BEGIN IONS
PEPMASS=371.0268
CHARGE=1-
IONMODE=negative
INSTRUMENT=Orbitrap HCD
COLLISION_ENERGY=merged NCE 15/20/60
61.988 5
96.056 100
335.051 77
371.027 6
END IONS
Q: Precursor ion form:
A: [M+Cl]-
Q: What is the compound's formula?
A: C14H17BrN4O
Q: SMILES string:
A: Cc1nc(C)n(CC(C)C(=O)Nc2ccc(Br)cc2)n1
